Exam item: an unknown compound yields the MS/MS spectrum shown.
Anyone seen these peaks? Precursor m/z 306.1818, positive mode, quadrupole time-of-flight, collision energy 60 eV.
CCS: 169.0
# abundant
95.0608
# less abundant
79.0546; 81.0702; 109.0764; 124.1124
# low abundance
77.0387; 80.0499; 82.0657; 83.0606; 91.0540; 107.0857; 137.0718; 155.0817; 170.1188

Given [M+H]+, one obtains M = 306.1818 - 1.0073 = 305.1745 Da.
Within 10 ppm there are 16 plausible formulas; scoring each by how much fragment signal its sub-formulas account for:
C9H23N9OS -0.3 ppm, 100%
C16H23N3O3 +1.9 ppm, 100%
C10H24N7O2P +5.3 ppm, 100%
C9H20FN9O2 +7.0 ppm, 100%
Candidate C16H23N3O3 preferred (+1.9 ppm, RDBE 7); candidates such as C9H23N9OS achieve the same coverage only with more heteroatom kinds.
Explaining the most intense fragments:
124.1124 C8H14N+, loss of C8H10N2O3
109.0764 C6H9N2+, loss of C10H15NO3
95.0608 C5H7N2+, loss of C11H17NO3
81.0702 C6H9+, loss of C10H15N3O3
79.0546 C6H7+, loss of C10H17N3O3
Substructures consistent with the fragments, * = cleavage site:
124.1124 *C1CC2CCCCC2N1*
109.0764 *CCc1ccnn1C
95.0608 *Cc1ccnn1C
81.0702 *C1CCCCC1*
Our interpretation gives 1-[3-(1-methyl-1H-pyrazol-5-yl)propanoyl]-octahydro-1H-indole-2-carboxylic acid (C16H23N3O3): Cn1nccc1CCC(=O)N1C(C(=O)O)CC2CCCCC21
